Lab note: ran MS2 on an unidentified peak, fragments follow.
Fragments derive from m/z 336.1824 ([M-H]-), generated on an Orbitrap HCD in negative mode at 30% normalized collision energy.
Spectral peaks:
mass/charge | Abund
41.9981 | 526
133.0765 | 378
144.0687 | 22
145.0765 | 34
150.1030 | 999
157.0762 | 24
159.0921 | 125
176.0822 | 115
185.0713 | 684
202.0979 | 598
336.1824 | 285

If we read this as [M-H]-, the neutral should be 336.1824 + 1.0073 = 337.1897 Da.
There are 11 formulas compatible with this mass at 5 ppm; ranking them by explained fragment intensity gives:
C19H23N5O -1.7 ppm, 100%
C11H25ClFN9 -2.6 ppm, 66%
C11H27N7O3S +0.2 ppm, 44%
C14H23F4N5 +2.1 ppm, 40%
C18H27NO5 +2.2 ppm, 15%
The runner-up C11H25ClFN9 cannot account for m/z 41.9981, which C19H23N5O explains as CNO-.
Selected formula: C19H23N5O (error -1.7 ppm, RDBE 11).
The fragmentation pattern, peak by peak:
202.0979 C11H12N3O-, loss of C8H10N2
185.0713 C11H9N2O-, loss of C8H13N3
176.0822 C9H10N3O-, loss of C10H12N2
159.0921 C10H11N2-, loss of C9H11N3O
150.1030 C8H12N3-, loss of C11H10N2O
133.0765 C8H9N2-, loss of C11H13N3O
41.9981 CNO-, loss of C18H22N4; cyanate
Explained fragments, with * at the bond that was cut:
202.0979 *N(*)C(=O)Cn1c(CC)nc2ccccc21
185.0713 *C(=O)Cn1c(CC)nc2ccccc21
176.0822 *C(=O)N1CCCCC1c1ncc[nH]1
159.0921 *Cn1c(CC)nc2ccccc21
What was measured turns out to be CCc1nc2ccccc2n1CC(=O)N1CCCCC1c1ncc[nH]1, i.e. C19H23N5O.
Other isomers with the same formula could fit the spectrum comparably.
